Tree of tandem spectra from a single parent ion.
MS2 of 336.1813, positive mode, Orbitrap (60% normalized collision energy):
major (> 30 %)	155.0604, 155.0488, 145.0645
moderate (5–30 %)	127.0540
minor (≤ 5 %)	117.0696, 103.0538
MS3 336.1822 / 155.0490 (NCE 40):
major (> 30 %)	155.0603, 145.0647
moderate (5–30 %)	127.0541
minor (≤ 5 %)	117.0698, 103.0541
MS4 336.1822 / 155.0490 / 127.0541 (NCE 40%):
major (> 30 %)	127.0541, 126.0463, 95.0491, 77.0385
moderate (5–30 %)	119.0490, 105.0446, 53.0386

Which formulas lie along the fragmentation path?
C19H22N5O+, minus C8H15N5 gives C11H7O+, minus CO gives C10H7+
{"adduct": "[M+H]+", "formula": "C19H21N5O", "smiles": "Cc1nnc(N2CCN(C(=O)c3cccc4ccccc34)CC2)n1C"}
